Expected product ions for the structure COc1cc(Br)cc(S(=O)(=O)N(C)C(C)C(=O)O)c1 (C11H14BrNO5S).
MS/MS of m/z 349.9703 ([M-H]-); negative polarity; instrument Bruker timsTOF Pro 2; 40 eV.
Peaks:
(78.919;100) Br-;(248.923;50) C7H6BrO3S-;(277.950;33) C8H9BrNO3S-
